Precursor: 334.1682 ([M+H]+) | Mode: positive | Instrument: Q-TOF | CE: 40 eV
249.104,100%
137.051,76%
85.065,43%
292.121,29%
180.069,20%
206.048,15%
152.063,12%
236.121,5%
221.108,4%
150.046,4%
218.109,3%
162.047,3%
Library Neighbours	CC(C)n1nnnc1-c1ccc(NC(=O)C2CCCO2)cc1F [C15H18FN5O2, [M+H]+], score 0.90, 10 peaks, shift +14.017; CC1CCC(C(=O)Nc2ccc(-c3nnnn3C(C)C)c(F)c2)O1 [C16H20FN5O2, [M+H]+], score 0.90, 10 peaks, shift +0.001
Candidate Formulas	C8H22ClF2N9O (+1.6 ppm), C16H20FN5O2 (+2.5 ppm), C15H25ClFN3O2 (-3.0 ppm), C11H21ClFN9 (+5.0 ppm), C11H23N7O3S (+7.8 ppm); 38 CHNOPSFCl formulas within 10 ppm
Formula	C16H20FN5O2
Neutral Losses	C3H6 (propene) to 292.121
Groups	amide, benzene ring, aryl fluoride
Smiles	CC1CCOC1C(=O)Nc1ccc(-c2nnnn2C(C)C)c(F)c1
